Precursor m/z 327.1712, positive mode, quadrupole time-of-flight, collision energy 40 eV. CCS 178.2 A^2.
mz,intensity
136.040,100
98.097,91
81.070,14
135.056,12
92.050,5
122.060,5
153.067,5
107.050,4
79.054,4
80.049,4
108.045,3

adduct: [M+H]+
formula: C19H22N2O3
smiles: Cc1cc(=O)c(C(=O)NC2CCCCC2Oc2ccccc2)c[nH]1
